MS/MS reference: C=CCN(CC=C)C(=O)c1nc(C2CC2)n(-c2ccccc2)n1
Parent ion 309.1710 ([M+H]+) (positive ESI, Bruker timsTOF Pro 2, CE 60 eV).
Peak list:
77.0394, int 523 (C6H5+)
89.0393, int 176
90.0343, int 350
91.0545, int 34
115.0548, int 29
117.0457, int 999
143.0738, int 23
144.0810, int 26
145.0407, int 24
212.0831, int 104 (C12H10N3O+)
Ion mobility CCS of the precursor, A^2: 175.1
